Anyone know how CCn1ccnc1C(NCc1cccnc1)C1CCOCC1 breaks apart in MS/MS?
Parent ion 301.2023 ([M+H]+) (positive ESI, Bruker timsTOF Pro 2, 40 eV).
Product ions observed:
97.0763 30 C5H9N2+
109.0764 9 C6H9N2+
110.0840 11 C6H10N2+
135.0924 11 C8H11N2+
161.1075 11 C10H13N2+
163.1234 100 C10H15N2+
175.1233 22 C11H15N2+
193.1342 24 C11H17N2O+
